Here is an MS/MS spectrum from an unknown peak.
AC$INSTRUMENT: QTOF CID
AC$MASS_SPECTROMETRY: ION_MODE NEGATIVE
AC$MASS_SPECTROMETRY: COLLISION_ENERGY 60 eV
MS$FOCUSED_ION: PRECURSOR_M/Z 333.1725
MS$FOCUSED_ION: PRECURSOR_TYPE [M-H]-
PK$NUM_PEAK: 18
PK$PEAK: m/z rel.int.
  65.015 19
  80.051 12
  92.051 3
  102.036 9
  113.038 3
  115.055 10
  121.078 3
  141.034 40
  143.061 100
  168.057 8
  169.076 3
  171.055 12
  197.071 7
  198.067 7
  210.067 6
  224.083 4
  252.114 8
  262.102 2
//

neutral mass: 334.1794
precursor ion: C20H21N4O-
fragments: 171.055 C10H7N2O-, 143.061 C9H7N2-, 115.055 C9H7-, 80.051 C5H6N-, 65.015 C3HN2-
formula: C20H22N4O
rdbe: 12
groups: amide; benzene ring; piperidine; pyrazole
smiles: Cn1cccc1C1CCCCN1C(=O)c1cc(-c2ccccc2)[nH]n1
